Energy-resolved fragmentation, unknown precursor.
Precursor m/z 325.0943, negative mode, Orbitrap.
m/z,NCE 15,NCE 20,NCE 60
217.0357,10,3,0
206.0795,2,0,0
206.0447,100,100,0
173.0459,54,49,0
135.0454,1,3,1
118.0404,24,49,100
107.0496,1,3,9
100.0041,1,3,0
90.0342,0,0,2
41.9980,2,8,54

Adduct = [M-H]-
Formula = C16H14N4O4
Smiles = O=C(NC(C(=O)O)n1nnc2ccccc21)OCc1ccccc1
